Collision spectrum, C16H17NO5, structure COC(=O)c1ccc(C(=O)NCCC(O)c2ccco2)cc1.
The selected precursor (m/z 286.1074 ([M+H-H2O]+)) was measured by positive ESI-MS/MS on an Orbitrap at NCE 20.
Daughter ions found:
# HIGH
107.0488
# MID
79.0539; 163.0389
